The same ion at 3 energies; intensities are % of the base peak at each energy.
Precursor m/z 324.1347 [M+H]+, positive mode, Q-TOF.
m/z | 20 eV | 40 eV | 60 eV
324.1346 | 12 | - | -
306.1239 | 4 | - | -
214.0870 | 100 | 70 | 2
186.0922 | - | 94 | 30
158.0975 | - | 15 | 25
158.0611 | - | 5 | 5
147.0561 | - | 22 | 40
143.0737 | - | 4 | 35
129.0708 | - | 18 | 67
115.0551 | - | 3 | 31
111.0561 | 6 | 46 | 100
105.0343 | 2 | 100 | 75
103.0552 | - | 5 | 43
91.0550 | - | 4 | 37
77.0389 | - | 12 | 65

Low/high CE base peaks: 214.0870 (C13H12NO2+) / 111.0561 (C5H7N2O+).
fragments	214.0870 C13H12NO2+, 186.0922 C12H12NO+, 158.0975 C11H12N+, 147.0561 C8H7N2O+, 143.0737 C10H9N+, 111.0561 C5H7N2O+, 77.0389 C6H5+
formula	C18H17N3O3
smiles	O=C(CCCc1ncc(-c2ccccc2)o1)Nc1cnccc1O
